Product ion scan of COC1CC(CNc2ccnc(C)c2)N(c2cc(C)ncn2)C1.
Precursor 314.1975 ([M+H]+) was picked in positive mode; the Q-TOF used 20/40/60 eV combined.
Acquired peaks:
TALL: 314.199 [C17H24N5O+], 206.130 [C11H16N3O+], 134.072 [C7H8N3+]
MEDIUM: 174.103 [C10H12N3+]
SHORT: 159.080, 147.091 [C9H11N2+], 122.074
